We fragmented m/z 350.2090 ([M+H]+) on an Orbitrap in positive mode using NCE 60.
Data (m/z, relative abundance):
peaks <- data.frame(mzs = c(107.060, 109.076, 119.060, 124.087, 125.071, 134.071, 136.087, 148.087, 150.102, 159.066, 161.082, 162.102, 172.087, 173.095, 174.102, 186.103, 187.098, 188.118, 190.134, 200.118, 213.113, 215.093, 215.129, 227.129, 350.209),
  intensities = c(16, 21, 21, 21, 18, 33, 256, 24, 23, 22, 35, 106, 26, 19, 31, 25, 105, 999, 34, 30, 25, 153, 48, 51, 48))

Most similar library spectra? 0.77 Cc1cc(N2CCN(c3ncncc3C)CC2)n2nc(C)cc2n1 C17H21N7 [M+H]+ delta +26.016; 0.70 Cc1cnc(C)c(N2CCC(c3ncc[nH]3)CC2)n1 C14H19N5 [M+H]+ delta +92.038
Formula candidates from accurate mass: C21H26F3N (0.0 ppm), C19H23N7 (+0.7 ppm), C16H24FN7O (-2.6 ppm), C18H27F4NO (-3.3 ppm); 13 CHNOPSFCl formulas within 5 ppm
Deduce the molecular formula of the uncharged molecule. C19H23N7
Fragment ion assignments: 227.129 C13H15N4+, 215.129 C12H15N4+, 190.134 C11H16N3+, 188.118 C11H14N3+, 187.098 C10H11N4+, 162.102 C9H12N3+, 161.082 C8H9N4+, 136.087 C7H10N3+
What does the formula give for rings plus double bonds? 12
Propose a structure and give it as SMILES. CCc1cnc(N2CCC(c3nnc4ccc(C5CC5)nn34)CC2)nc1
